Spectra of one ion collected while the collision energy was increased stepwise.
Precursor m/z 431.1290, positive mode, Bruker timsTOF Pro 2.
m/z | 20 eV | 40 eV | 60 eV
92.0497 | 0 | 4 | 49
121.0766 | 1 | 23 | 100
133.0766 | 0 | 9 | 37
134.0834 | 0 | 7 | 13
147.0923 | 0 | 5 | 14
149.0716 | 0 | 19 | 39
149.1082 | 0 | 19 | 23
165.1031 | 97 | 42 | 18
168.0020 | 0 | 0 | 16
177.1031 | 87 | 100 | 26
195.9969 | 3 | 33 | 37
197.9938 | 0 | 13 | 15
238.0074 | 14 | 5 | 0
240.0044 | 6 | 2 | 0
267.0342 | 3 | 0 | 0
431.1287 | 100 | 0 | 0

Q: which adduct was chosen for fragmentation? [M+H]+. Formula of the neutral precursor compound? C21H20ClFN4O3. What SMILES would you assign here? Cc1onc(-c2c(F)cccc2Cl)c1C(=O)NCc1cccnc1N1CCOCC1. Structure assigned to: 3-(2-chloro-6-fluorophenyl)-5-methyl-N-{[2-(morpholin-4-yl)pyridin-3-yl]methyl}-1,2-oxazole-4-carboxamide.
